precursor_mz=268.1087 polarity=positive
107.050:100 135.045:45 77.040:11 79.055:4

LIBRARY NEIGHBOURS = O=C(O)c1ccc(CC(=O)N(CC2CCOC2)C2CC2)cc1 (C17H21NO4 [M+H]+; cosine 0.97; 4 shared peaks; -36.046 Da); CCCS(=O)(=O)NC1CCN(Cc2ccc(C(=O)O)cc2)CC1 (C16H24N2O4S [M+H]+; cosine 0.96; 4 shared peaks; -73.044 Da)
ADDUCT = [M+H]+
CANDIDATE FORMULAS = C7H15ClFN7O (+1.3 ppm), C15H13N3O2 (+2.4 ppm), C7H14F5N3O2 (+3.0 ppm), C13H18NO3P (-3.8 ppm), C10H14ClN7 (+5.6 ppm); 19 CHNOPSFCl formulas within 10 ppm
FORMULA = C15H13N3O2
FRAGMENTS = 135.045 C8H7O2+, 107.050 C7H7O+, 79.055 C6H7+, 77.040 C6H5+
SMILES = CN(Cc1ccc(C(=O)O)cc1)c1ccc(C#N)cn1
INSTRUMENT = Bruker timsTOF Pro 2
COLLISION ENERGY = 40 eV
CCS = 166.9
